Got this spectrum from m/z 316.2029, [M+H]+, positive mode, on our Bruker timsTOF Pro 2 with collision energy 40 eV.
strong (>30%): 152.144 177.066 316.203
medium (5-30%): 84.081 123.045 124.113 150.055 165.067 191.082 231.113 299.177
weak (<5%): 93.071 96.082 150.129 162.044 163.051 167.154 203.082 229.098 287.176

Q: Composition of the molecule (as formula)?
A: C18H25N3O2
Q: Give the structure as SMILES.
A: COc1ccc2oc(N3CCC(C4CCCNC4)CC3)nc2c1
